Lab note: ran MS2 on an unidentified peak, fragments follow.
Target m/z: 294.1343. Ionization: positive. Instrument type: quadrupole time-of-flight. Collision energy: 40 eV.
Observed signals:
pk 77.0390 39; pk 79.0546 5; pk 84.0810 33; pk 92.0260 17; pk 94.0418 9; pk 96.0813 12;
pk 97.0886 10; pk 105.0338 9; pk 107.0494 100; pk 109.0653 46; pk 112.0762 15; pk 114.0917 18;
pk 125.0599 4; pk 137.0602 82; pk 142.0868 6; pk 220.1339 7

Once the [M+H]+ adduct is accounted for, M = 294.1343 - 1.0073 = 293.1270 Da.
23 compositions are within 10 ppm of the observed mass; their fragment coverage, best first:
C15H19NO5 +2.4 ppm, 100%
C13H16FN5O2 -6.1 ppm, 100%
C14H20N3O2P -7.8 ppm, 100%
Result: C15H19NO5 (+2.4 ppm, RDBE 7). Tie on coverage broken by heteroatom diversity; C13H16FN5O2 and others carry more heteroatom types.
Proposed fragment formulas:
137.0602 C8H9O2+, loss of C7H11NO3
114.0917 C6H12NO+, loss of C9H8O4
112.0762 C6H10NO+, loss of C9H10O4
109.0653 C7H9O+, loss of C8H11NO4
107.0494 C7H7O+, loss of C8H13NO4
96.0813 C6H10N+, loss of C9H10O5
92.0260 C6H4O+, loss of C9H16NO4
84.0810 C5H10N+, loss of C10H10O5
77.0390 C6H5+, loss of C9H15NO5; phenyl
Verdict: COc1cccc(OCC(=O)N2CCCC2(C)C(=O)O)c1 (formula C15H19NO5).
Stereochemistry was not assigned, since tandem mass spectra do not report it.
